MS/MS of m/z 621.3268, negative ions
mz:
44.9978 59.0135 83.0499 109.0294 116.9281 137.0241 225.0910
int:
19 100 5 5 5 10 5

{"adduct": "[M+HCOO]-", "formula": "C32H48O9", "fragments": "225.0910 C15H13O2-; 137.0241 C7H5O3-; 109.0294 C6H5O2-; 59.0135 C2H3O2-; 44.9978 CHO2-", "rdbe": "9", "np_class": "Terpenoids; Steroids", "smiles": "COC1CC(OC2CCC3(C)C(CCC4C3CCC3(C)C(C5=CC(=O)OC5)C(OC(C)=O)CC43O)C2)OC(C)C1O", "main_genus": "Nerium", "instrument": "Orbitrap ID-X", "collision_energy": "NCE 60"}
